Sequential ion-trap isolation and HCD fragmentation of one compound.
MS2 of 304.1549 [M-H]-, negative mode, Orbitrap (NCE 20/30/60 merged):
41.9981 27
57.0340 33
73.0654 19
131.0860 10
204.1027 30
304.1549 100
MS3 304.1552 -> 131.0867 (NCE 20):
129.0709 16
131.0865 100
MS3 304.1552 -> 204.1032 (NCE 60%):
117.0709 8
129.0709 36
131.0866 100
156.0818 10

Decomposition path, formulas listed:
C17H22NO4- -(C7H11NO4)-> C10H11-
C17H22NO4- -(C5H8O2)-> C12H14NO2-
{"formula": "C17H23NO4", "smiles": "Cc1ccc(C2CN(C(=O)OC(C)(C)C)CC2C(=O)O)cc1"}
